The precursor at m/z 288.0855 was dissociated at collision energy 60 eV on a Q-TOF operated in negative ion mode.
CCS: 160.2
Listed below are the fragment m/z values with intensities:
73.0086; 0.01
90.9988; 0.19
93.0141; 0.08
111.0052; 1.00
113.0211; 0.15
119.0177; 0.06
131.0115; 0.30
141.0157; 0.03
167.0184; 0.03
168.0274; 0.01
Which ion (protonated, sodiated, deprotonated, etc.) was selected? [M-H]-
Determine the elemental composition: C13H14F3NO3
Structure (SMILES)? CCC(C)N(CC(=O)O)C(=O)c1ccc(F)c(F)c1F
